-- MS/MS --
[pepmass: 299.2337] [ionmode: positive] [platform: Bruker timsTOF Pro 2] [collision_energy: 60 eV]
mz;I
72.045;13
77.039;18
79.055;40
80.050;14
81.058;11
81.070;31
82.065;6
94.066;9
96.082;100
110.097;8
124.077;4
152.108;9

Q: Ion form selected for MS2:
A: [M+H]+
Q: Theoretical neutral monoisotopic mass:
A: 298.2256
Q: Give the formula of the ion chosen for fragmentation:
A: C16H31N2O3+
Q: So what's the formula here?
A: C16H30N2O3
Q: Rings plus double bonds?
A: 3
Q: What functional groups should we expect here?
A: amide; alcohol; methoxy; tertiary amine; piperidine
Q: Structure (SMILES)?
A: C1CCC1(COC)CN1CCCC(O)(CC(=O)N(C)C)C1
